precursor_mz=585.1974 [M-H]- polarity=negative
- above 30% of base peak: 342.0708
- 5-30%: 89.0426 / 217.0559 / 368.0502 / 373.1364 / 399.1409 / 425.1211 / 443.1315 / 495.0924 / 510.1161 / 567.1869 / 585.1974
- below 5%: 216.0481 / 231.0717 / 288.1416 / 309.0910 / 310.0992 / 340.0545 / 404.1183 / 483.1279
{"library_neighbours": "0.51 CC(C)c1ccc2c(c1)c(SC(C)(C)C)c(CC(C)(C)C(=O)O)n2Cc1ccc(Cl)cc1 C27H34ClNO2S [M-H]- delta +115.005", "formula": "C34H35ClN2O3S", "fragments": "567.1869 C34H32ClN2O2S-; 495.0924 C29H20ClN2O2S-; 342.0708 C19H17ClNOS-; 310.0992 C19H17ClNO-; 89.0426 C4H9S-", "rdbe": "18", "class": "Quinolines and derivatives", "groups": "carboxylic acid; thioether; benzene ring; pyridine; indole; aryl chloride", "name": "Quiflapon", "smiles": "CC(C)(C)Sc1c(CC(C)(C)C(=O)O)n(Cc2ccc(Cl)cc2)c2ccc(OCc3ccc4ccccc4n3)cc12", "instrument": "Orbitrap ID-X", "collision_energy": "NCE 30"}
